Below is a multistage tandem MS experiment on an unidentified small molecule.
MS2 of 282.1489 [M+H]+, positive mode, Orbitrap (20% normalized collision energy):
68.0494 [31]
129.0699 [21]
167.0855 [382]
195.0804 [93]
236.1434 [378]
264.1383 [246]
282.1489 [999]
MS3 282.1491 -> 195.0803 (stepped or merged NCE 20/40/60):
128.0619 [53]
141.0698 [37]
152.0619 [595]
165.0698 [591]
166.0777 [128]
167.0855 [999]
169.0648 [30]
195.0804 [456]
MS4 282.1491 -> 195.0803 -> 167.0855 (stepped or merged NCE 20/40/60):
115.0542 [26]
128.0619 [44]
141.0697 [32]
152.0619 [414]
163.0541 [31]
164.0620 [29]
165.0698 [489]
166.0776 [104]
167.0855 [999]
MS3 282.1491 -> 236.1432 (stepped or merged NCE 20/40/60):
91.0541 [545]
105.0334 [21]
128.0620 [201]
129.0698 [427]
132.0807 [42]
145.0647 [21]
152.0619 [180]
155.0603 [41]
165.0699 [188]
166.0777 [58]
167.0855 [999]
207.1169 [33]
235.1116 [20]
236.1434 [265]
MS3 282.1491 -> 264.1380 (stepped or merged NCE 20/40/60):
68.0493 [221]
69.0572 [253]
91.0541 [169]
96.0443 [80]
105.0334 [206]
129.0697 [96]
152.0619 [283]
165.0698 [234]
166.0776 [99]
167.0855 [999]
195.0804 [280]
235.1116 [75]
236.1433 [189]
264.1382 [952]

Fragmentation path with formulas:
C18H20NO2+ -(C4H9NO)-> C14H11O+ -(CO)-> C13H11+
C18H20NO2+ -(CH2O2)-> C17H18N+
C18H20NO2+ -(H2O)-> C18H18NO+
What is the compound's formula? C18H19NO2. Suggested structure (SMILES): O=C(O)C(c1ccccc1)(c1ccccc1)C1CCNC1.
